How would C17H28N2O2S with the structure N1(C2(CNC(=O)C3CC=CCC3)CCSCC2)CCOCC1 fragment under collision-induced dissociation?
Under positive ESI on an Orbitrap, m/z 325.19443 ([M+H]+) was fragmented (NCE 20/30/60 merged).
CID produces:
above 30% of base peak | 81.06960 113.04171 130.06835 238.12621 325.19446
5-30% | 79.05394 88.07544
below 5% | 70.06486 85.01031 102.03690 109.06458
